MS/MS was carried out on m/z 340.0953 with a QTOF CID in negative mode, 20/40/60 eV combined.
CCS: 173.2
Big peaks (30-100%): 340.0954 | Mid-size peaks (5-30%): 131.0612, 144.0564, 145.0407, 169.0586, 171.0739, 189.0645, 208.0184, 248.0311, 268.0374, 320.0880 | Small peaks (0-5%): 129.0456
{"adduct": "[M-H]-", "formula": "C12H18F3N3O3S", "smiles": "CCNc1ncc(S(=O)(=O)NC(CC)CO)cc1C(F)(F)F"}
